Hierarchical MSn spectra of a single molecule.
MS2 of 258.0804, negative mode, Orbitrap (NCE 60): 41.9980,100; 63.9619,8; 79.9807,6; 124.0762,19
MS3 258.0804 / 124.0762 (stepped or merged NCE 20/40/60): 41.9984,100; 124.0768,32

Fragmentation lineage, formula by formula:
C11H16NO4S-, minus C4H6O3S gives C7H10NO-
Q: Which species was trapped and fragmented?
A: [M-H]-
Q: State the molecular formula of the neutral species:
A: C11H17NO4S
Q: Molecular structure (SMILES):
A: C1OCCC1S(=O)(=O)NC(=O)C1CC1C1CC1
